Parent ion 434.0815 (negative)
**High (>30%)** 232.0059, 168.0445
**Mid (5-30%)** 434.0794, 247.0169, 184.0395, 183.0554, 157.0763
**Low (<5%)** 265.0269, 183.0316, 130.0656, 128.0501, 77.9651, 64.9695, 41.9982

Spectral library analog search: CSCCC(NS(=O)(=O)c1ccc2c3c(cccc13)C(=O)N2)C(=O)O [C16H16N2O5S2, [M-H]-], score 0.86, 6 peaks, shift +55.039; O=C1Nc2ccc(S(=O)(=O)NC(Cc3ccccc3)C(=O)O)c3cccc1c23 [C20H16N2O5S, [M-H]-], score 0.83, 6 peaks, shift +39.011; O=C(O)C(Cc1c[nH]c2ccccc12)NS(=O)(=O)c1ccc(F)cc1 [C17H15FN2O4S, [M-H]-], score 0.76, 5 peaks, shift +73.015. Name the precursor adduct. [M-H]-. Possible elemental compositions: C13H21Cl2F2N5O5 (0.0 ppm), C22H17N3O5S (-0.3 ppm), C23H18FN3OS2 (+2.9 ppm), C13H17F4N3O9 (-3.0 ppm), C23H18NO6P (+3.7 ppm); 135 CHNOPSFCl formulas within 5 ppm. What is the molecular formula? C22H17N3O5S. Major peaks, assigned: 41.9982 CNO-. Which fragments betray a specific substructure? 41.9982 = cyanate. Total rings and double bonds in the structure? 16. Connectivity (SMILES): O=C1Nc2ccc(S(=O)(=O)NC(Cc3c[nH]c4ccccc34)C(=O)O)c3cccc1c23. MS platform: Orbitrap ID-X, MSn scans merged into one pseudo-MS2. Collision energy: merged NCE 20/30/40/60.
